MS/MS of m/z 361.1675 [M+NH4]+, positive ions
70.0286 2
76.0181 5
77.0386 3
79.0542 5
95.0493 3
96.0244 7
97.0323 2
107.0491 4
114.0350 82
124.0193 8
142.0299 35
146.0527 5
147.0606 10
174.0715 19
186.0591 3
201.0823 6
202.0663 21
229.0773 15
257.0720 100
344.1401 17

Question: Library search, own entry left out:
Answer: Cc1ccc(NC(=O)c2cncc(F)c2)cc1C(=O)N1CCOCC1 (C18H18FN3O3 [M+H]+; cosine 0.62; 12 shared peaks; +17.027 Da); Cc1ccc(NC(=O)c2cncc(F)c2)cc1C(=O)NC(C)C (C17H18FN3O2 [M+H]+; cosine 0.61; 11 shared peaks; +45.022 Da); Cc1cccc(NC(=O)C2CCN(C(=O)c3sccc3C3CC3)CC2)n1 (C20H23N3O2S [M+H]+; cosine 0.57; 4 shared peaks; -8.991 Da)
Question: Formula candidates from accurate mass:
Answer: C20H22ClNO2 (-0.7 ppm), C18H18FN3O3 (+1.3 ppm), C12H24Cl2FN5O (-1.5 ppm), C13H22ClN7S (-2.7 ppm); 28 CHNOPSFCl formulas within 5 ppm
Question: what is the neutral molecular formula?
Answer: C18H18FN3O3
Question: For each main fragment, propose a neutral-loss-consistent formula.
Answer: 344.1401 C18H19FN3O3+, 257.0720 C14H10FN2O2+, 229.0773 C13H10FN2O+, 124.0193 C6H3FNO+, 96.0244 C5H3FN+
Question: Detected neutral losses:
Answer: H3N (ammonia from the adduct) to 344.1401
Question: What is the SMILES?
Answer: Cc1ccc(NC(=O)c2ccc(F)cn2)cc1C(=O)N1CCOCC1
Question: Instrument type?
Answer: Orbitrap ID-X, MSn scans merged into one pseudo-MS2
Question: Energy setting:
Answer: stepped or merged NCE 20/30/40/60
